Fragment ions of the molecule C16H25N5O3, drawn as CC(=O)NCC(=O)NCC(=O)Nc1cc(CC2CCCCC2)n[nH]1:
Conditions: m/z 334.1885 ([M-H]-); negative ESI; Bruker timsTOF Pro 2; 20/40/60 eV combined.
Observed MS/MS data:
- Strong [> 30 %]: 334.189 235.157 178.135
- Medium [5–30 %]: 155.046 204.114
- Weak [≤ 5 %]: 292.177 113.036 95.049
CCS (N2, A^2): 194.8
